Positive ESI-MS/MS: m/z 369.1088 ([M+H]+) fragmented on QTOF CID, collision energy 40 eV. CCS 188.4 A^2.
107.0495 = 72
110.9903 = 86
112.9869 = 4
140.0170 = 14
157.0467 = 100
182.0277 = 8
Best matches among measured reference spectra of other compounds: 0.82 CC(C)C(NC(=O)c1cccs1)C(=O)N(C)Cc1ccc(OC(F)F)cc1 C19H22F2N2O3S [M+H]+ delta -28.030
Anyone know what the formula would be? C17H18F2N2O3S
What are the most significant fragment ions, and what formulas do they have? 157.0467 C8H7F2O+; 140.0170 C6H6NOS+; 110.9903 C5H3OS+; 107.0495 C7H7O+
Best-matching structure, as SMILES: CN(Cc1ccc(OC(F)F)cc1)C(=O)CCNC(=O)c1ccsc1
